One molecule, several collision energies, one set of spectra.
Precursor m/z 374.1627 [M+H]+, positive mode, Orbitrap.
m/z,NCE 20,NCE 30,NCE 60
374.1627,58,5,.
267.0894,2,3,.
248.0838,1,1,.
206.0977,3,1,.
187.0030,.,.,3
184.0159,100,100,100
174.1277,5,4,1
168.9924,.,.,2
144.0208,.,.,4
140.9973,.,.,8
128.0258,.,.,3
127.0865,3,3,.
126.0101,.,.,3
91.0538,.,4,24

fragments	184.0159 C8H7ClNO2+, 91.0538 C7H7+
formula	C20H24ClN3O2
class	Benzylpiperidines
smiles	COc1cc(N)c(Cl)cc1C(=O)NC1CCN(Cc2ccccc2)CC1
name	Clebopride
